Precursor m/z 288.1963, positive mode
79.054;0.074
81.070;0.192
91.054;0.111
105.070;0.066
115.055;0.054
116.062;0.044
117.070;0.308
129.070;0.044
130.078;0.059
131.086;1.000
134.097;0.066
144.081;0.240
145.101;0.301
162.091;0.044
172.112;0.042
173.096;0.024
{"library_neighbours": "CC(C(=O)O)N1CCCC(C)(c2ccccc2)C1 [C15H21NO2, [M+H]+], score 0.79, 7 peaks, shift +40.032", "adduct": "[M+H]+", "neutral_mass": "287.1885", "formula": "C18H25NO2", "fragments": "145.101 C11H13+, 131.086 C10H11+, 117.070 C9H9+", "smiles": "Cc1cccc(C2(C(=O)NC3CCC(O)CC3)CCC2)c1", "instrument": "Bruker timsTOF Pro 2", "collision_energy": "40 eV", "ccs": "173.0"}
